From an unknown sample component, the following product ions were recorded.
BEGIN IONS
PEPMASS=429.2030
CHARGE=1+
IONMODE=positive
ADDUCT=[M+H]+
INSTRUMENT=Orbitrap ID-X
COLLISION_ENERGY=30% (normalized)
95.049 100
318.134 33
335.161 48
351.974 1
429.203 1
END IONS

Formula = C24H24N6O2
Smiles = Cc1ccc(CNC(=O)CCc2nnc3c4cc(-c5ccc(C)c(C)c5)nn4ccn23)o1
